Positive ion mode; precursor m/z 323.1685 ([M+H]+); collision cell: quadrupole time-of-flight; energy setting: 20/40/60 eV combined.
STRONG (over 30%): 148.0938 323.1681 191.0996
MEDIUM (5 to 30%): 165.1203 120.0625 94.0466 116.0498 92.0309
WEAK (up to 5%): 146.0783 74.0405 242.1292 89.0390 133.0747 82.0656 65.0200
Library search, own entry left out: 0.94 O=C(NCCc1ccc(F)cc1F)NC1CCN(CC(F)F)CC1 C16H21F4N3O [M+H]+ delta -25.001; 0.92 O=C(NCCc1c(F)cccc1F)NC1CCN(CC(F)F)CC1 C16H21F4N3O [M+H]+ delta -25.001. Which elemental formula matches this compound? C16H20F2N4O. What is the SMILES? c1(C#N)cccc(CNC(=O)NC2CCN(CC(F)F)CC2)c1.
